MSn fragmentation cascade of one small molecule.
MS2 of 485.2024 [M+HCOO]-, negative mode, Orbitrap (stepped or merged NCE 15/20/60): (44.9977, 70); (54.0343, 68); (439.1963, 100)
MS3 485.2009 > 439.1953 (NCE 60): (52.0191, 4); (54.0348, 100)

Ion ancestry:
C22H28F3N4O5- -(CH2O2)-> C21H26F3N4O3-
formula	C21H27F3N4O3
smiles	c1(C(=O)NCC2CCN(CC(F)(F)F)CC2)cc(-c2cc(OC)ccc2OC)nn1C
